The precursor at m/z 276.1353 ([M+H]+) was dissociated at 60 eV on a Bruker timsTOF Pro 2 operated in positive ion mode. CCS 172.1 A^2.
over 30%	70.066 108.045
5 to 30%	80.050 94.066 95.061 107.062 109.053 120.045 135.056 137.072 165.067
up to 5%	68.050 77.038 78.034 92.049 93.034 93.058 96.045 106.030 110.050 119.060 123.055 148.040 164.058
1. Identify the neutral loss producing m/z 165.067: C6H9NO
2. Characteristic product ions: 70.066 = pyrrolinium (proline/pyrrolidine immonium)
3. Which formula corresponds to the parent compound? C14H17N3O3
4. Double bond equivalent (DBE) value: 8
5. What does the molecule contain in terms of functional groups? amide; lactam; secondary amine; benzene ring; pyrrolidine
6. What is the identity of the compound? N-(3-oxo-3,4-dihydro-2H-1,4-benzoxazin-7-yl)-2-(pyrrolidin-2-yl)acetamide
7. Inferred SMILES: O=C(CC1CCCN1)Nc1ccc2c(c1)OCC(=O)N2
